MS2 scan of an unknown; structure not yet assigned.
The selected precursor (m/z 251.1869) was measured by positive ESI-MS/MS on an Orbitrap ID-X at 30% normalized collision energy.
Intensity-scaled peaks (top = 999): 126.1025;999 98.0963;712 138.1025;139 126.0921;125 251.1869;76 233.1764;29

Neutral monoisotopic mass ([M+H]+): 251.1869 - 1.0073 = 250.1796 Da
2 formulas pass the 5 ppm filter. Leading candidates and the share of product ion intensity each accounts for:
C13H22N4O +1.0 ppm, 100%
C10H23FN4O2 -3.5 ppm, 37%
Formula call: C13H22N4O | +1.0 ppm | RDBE 5
Reading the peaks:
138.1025 C7H12N3+, loss of C6H11NO
126.1025 C6H12N3+, loss of C7H11NO
126.0921 C7H12NO+, loss of C6H11N3
98.0963 C6H12N+, loss of C7H11N3O
Note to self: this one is C(=O)(Nc1cc(C(C)C)[nH]n1)C1(C)CCCNC1, C13H22N4O.
